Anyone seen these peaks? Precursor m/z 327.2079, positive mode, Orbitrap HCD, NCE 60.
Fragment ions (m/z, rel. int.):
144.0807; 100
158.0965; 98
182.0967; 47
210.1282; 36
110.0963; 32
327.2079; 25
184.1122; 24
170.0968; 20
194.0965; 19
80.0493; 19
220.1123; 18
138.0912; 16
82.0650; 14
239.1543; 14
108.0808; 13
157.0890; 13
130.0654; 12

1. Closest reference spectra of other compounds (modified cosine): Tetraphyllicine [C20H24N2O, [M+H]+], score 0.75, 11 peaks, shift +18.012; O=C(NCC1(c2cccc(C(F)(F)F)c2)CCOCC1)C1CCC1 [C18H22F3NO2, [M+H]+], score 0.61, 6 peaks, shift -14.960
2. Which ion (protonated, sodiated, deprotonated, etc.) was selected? [M+H]+
3. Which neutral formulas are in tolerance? C15H29F3N2S (+0.8 ppm), C14H28F2N2O4 (-3.3 ppm), C20H26N2O2 (+3.7 ppm), C10H24F2N8O2 (+4.9 ppm); 14 CHNOPSFCl formulas within 5 ppm
4. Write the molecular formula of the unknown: C20H26N2O2
5. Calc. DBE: 9
6. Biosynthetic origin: Alkaloids > Tryptophan alkaloids
7. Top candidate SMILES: CCC1C2CC3C4N(C)c5ccccc5C45CC(C2C5O)N3C1O
8. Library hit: (+)-Ajmaline
9. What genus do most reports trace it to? Rauvolfia
